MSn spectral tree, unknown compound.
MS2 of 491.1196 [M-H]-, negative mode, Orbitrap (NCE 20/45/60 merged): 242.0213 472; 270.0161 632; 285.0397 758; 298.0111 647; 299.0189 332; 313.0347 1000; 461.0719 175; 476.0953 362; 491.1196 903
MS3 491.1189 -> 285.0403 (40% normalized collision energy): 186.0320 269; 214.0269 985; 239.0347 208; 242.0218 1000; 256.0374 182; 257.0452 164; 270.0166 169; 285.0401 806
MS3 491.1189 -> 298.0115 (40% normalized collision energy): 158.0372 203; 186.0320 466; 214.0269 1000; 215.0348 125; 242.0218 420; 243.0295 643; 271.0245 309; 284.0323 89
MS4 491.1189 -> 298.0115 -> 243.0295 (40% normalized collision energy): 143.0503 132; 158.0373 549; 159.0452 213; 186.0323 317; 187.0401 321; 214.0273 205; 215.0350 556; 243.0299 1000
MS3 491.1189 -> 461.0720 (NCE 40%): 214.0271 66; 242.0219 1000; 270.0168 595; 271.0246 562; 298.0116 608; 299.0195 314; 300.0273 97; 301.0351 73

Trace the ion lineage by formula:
C23H23O12- -(C8H14O6)-> C15H9O6-
C23H23O12- -(C2H6)-> C21H17O12-
{"formula": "C23H24O12", "smiles": "COc1c(OC2OC(CO)C(O)C(O)C2O)cc2c(c1O)C(=O)c1c(cc(C)c(O)c1OC)C2=O", "name": "3-(beta-D-Glucopyranosyloxy)-1,7-dihydroxy-2,8-dimethoxy-6-methyl-9,10-anthracenedione"}
